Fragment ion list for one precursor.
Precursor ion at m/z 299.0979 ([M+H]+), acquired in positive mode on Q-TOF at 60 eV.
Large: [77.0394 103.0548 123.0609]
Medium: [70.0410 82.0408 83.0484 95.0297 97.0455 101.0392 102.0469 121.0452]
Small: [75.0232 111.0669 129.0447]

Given [M+H]+, one obtains M = 299.0979 - 1.0073 = 298.0906 Da.
Formula: C12H15FN4O2S, +2.2 ppm, RDBE 7 (one of 44 candidates at 10 ppm).
Can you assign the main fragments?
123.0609 C8H8F+, loss of C4H8N4O2S
121.0452 C8H6F+, loss of C4H10N4O2S
70.0410 C2H4N3+, loss of C10H12FNO2S
For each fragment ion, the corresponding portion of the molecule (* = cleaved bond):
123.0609 *c1cc(C)c(F)c(C)c1
121.0452 *c1cc(C)c(F)c(C)c1
70.0410 *c1nnc[nH]1
What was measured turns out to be Cc1cc(S(=O)(=O)N(C)Cc2nnc[nH]2)cc(C)c1F, i.e. C12H15FN4O2S.
